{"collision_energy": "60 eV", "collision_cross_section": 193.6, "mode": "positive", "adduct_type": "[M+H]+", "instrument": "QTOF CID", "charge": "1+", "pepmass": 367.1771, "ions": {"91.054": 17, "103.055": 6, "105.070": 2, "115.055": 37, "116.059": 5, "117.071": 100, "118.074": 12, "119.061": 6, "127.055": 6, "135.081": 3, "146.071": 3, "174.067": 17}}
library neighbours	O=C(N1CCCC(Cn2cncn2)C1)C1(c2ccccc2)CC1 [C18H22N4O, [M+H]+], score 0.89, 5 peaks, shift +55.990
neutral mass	366.1692
candidate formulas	C14H28Cl2N6O (-0.9 ppm), C20H22N4O3 (+1.7 ppm), C18H27N2O4P (-2.8 ppm), C10H23ClF4N8 (+7.6 ppm); 65 CHNOPSFCl formulas within 10 ppm
formula	C20H22N4O3
precursor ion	C20H23N4O3+
fragments	174.067 C9H8N3O+, 135.081 C9H11O+, 127.055 C10H7+, 119.061 C7H7N2+, 117.071 C9H9+, 115.055 C9H7+, 103.055 C8H7+, 91.054 C7H7+
groups	ester; amide; methoxy; primary amine; benzene ring; pyridine; imidazole
smiles	C(CCC(=O)OC)(NC(=O)c1cn2cc(CN)ccc2n1)c1ccccc1
